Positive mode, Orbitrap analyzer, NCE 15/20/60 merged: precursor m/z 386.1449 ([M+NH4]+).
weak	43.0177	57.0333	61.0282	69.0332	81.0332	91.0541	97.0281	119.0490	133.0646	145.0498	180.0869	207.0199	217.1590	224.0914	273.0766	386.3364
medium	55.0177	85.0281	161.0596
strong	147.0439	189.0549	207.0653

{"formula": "C17H20O9", "class": "Organic oxygen compounds > Organooxygen compounds > Carbohydrates and carbohydrate conjugates", "smiles": "O=C(O)CCc1cc2ccoc2cc1OC1OC(CO)C(O)C(O)C1O", "name": "Cnidioside A"}
